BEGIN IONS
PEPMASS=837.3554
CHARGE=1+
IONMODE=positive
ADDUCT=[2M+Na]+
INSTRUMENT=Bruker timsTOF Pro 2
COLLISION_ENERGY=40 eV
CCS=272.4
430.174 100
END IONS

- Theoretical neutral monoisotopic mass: 407.1845
- Determine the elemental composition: C23H25N3O4
